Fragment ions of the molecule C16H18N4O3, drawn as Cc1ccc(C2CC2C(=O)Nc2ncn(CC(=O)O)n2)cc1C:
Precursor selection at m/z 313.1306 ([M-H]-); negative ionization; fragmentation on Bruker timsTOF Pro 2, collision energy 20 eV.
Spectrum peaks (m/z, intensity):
313.131 7
269.142 7
215.119 3
213.103 100
188.108 31
68.026 8
Ion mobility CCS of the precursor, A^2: 175.7
